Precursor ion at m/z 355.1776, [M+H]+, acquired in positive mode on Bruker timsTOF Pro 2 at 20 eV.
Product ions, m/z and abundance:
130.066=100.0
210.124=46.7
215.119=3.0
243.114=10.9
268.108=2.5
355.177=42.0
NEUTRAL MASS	354.1692
PRECURSOR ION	C19H23N4O3+
FRAGMENTS	243.114 C14H15N2O2+, 210.124 C10H16N3O2+, 130.066 C9H8N+
FORMULA	C19H22N4O3
RDBE	11
GROUPS	amide, benzene ring, indole, morpholine
SMILES	CC(C)c1nnc(C2COCCN2C(=O)Cn2ccc3ccccc32)o1
